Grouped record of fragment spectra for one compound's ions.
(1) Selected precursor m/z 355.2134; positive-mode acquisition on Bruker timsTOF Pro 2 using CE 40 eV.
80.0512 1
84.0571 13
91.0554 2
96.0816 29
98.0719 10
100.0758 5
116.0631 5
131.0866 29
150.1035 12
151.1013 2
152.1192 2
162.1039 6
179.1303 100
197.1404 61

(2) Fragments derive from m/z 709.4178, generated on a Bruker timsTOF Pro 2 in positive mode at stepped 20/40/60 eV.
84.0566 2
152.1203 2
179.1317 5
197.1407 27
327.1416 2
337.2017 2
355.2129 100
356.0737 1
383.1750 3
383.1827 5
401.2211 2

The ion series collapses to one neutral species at 354.2061 from 355.2134 as [M+H]+, 354.2053 from 709.4178 as [2M+H]+.
Question: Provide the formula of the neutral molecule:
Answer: C20H26N4O2
Question: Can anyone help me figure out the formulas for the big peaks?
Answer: from the [M+H]+ precursor, 197.1404 C9H17N4O+; 179.1303 C9H15N4+; 131.0866 C10H11+; 96.0816 C6H10N+; 84.0571 C3H6N3+
Question: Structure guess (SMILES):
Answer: Cn1cnnc1CC1(O)CCCN(C(=O)Cc2cccc(C3CC3)c2)C1
